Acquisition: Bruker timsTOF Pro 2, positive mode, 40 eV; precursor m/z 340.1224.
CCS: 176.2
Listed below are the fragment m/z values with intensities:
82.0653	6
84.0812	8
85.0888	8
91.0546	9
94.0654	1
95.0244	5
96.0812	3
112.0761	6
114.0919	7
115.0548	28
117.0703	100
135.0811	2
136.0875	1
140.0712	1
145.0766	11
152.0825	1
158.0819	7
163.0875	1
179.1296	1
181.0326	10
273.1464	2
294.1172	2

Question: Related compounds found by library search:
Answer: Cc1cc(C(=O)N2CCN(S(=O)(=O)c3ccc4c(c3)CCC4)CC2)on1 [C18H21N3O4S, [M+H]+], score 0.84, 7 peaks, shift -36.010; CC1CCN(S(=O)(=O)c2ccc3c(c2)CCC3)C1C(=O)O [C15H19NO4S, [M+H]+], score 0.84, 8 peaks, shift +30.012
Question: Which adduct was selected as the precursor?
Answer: [M+H]+
Question: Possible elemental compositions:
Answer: C7H21ClF2N7O2P (+0.1 ppm), C16H21NO5S (+3.2 ppm), C8H17F4N5O5 (-4.3 ppm), C22H14FN3 (-6.1 ppm); 62 CHNOPSFCl formulas within 10 ppm
Question: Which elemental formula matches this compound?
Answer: C16H21NO5S
Question: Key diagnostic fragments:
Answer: 91.0546 = benzyl/tropylium, 84.0812 = tetrahydropyridinium (piperidine type)
Question: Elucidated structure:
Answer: O=C(O)C(O)C1CCN(S(=O)(=O)c2ccc3c(c2)CCC3)CC1
